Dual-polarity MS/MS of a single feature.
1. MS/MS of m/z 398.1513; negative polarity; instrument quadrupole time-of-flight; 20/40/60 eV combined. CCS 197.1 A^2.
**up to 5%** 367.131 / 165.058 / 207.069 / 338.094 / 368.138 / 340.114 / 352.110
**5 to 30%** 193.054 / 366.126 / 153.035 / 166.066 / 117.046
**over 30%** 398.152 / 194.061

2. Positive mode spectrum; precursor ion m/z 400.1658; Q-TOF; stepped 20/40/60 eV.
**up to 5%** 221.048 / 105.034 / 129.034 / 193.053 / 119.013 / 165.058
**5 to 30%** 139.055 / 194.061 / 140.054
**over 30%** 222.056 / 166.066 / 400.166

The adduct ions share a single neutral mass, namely 399.1586 from 398.1513 as [M-H]-, 399.1585 from 400.1658 as [M+H]+.
{"formula": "C24H21N3O3", "fragments": "from the [M+H]+ precursor, 222.056 C14H8NO2+; 221.048 C14H7NO2+; 194.061 C13H8NO+; 166.066 C12H8N+", "smiles": "O=C(Nc1ccccc1N1CCOCC1)c1ccc2noc(-c3ccccc3)c2c1"}
